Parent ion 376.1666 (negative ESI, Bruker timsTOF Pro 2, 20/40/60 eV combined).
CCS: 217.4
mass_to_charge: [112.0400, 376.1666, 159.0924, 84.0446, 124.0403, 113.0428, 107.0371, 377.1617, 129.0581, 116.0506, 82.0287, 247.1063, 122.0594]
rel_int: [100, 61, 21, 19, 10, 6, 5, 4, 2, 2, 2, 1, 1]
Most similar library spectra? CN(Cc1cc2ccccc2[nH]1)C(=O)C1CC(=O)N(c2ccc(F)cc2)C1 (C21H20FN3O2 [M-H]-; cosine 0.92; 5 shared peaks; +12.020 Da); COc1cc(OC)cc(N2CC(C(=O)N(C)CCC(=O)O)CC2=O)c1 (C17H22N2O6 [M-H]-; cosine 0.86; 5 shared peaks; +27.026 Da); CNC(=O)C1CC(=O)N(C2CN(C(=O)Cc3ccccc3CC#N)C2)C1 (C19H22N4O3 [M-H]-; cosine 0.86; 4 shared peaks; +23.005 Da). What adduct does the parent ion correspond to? [M-H]-. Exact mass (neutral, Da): 377.1739. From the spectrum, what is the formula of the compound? C22H23N3O3. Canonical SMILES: COc1ccc(N2CC(C(=O)N(C)Cc3cc4ccccc4[nH]3)CC2=O)cc1.
